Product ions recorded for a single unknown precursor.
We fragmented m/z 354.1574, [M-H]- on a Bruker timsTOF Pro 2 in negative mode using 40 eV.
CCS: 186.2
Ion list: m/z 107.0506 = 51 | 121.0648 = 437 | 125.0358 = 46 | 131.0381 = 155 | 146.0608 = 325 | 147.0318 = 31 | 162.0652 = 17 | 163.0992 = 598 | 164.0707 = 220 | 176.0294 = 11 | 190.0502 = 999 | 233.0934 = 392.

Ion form [M-H]-; neutral M computed as 354.1574 + 1.0073 = 355.1647.
10 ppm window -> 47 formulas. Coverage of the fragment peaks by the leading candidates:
C18H21N5O3 +0.7 ppm, 100%
C15H22FN5O4 -2.6 ppm, 100%
C13H22ClN9O +3.1 ppm, 100%
C12H22N9O2P +3.6 ppm, 100%
C16H26N3O4P -4.0 ppm, 100%
Coverage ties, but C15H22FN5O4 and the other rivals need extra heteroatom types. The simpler C18H21N5O3 is right (+0.7 ppm; RDBE 11).
Peak-by-peak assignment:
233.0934 C12H13N2O3-, loss of C6H7N3
190.0502 C10H8NO3-, loss of C8H12N4
164.0707 C9H10NO2-, loss of C9H10N4O
163.0992 C8H11N4-, loss of C10H9NO3
146.0608 C9H8NO-, loss of C9H12N4O2
131.0381 C6H3N4-, loss of C12H17NO3
107.0506 C7H7O-, loss of C11H13N5O2
The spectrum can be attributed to N-(2-{3-cyclopropyl-5H,6H,7H,8H-[1,2,4]triazolo[4,3-a]pyrazin-7-yl}-2-oxoethyl)-3-methoxybenzamide, C18H21N5O3, COc1cccc(C(=O)NCC(=O)N2CCn3c(nnc3C3CC3)C2)c1.
